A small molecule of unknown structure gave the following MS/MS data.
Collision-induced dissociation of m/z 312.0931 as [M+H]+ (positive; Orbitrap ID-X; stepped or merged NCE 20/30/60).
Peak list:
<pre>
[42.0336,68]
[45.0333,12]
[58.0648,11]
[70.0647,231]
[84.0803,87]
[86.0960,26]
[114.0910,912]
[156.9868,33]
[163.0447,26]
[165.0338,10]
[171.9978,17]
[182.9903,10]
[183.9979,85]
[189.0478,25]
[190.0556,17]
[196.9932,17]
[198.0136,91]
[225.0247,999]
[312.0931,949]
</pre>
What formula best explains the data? C14H18ClN3OS. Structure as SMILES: O1CCN(CCNc2nc3c(C)cc(Cl)cc3s2)CC1.
